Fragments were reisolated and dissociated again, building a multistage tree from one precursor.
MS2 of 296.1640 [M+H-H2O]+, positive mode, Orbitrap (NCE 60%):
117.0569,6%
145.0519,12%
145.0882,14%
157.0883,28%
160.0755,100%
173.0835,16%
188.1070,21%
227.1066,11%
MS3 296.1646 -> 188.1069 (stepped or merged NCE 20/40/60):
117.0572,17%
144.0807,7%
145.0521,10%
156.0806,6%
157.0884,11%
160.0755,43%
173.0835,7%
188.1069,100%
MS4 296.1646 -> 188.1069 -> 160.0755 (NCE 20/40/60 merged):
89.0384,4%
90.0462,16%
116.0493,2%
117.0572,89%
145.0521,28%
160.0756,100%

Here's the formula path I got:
C19H22NO2+ -(C7H8O)-> C12H14NO+ -(C2H4)-> C10H10NO+
FORMULA: C19H23NO3
SMILES: COc1ccc(C(O)(c2ccc(OC)cc2)C2CCCN2)cc1
